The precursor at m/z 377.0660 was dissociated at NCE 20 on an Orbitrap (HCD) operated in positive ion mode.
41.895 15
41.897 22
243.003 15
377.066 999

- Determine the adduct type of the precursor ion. [M+H]+
- Determine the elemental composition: C21H12O7
